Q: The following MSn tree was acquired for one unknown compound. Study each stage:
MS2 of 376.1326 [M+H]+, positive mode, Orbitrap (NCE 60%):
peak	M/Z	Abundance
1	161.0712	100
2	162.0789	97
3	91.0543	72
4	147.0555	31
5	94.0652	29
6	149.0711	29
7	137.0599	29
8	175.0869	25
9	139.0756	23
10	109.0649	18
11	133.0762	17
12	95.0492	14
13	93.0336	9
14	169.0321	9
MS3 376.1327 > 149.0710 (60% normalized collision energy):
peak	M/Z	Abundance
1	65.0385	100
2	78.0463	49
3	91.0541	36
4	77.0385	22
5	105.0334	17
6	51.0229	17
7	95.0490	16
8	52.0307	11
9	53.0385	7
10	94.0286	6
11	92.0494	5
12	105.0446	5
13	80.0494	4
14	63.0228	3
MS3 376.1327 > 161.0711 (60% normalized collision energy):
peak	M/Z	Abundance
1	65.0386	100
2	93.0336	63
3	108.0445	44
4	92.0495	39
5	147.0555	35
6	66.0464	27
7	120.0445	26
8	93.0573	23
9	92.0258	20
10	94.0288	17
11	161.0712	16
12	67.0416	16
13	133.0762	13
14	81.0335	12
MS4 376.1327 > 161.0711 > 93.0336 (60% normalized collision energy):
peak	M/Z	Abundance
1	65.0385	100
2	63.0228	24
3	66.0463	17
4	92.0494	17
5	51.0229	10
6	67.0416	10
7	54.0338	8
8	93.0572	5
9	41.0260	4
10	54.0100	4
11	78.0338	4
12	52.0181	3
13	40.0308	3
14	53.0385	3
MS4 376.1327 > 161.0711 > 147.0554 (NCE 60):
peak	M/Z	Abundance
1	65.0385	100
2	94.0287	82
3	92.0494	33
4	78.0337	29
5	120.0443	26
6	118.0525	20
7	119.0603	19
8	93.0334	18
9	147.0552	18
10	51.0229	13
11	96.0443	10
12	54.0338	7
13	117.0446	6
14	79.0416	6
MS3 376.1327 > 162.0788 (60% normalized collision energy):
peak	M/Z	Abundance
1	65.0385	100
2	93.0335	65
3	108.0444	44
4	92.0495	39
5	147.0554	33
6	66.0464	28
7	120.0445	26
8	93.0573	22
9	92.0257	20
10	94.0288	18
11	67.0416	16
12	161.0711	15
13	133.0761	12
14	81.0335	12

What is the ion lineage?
C18H22N3O4S+ -(C10H13NO3S)-> C8H9N2O+
C18H22N3O4S+ -(C9H13NO3S)-> C9H9N2O+ -(CH2)-> C8H7N2O+
C18H22N3O4S+ -(C9H12NO3S)-> C9H10N2O+
- Which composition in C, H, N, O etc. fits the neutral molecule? C18H21N3O4S
- Which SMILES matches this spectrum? COc1ccc(S(=O)(=O)NCCc2nc(-c3ccco3)cn2C)c(C)c1
